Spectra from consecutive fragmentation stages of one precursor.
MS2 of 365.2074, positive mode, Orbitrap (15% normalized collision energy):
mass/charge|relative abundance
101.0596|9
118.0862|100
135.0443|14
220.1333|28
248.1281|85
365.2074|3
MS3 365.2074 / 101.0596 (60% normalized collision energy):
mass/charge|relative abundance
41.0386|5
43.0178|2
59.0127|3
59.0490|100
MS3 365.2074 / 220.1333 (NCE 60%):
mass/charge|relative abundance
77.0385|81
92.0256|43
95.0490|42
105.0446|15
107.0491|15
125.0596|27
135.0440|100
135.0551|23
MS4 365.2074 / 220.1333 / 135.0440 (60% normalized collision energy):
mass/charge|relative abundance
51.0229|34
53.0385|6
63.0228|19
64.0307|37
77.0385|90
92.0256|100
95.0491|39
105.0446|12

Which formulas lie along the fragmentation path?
C19H29N2O5+, minus C14H20N2O3 gives C5H9O2+
C19H29N2O5+, minus C6H11NO3 gives C13H18NO2+, minus C5H11N gives C8H7O2+
{"adduct": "[M+H]+", "formula": "C19H28N2O5", "smiles": "COC(=O)CCCNC(=O)C(CC(C)C)NC(=O)c1ccc(OC)cc1"}
